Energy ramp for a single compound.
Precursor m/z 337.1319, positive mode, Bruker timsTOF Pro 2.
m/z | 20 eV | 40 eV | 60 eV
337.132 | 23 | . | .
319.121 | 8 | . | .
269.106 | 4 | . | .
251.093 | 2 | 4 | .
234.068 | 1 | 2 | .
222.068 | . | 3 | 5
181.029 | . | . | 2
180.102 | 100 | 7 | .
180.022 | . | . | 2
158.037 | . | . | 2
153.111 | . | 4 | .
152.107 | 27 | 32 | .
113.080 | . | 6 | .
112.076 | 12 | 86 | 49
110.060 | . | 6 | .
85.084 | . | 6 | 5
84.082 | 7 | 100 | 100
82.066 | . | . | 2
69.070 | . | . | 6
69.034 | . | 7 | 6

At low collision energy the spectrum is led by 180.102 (C10H14NO2+); at high energy, 84.082 (C5H10N+) takes over.
1. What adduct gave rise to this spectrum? [M+H]+
2. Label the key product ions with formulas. 180.102 C10H14NO2+; 152.107 C9H14NO+; 112.076 C6H10NO+; 84.082 C5H10N+
3. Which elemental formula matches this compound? C17H21ClN2O3
4. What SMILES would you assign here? Cc1cc(Cl)cc(NC(=O)C2CCCN(C(=O)C3CC3)C2)c1O
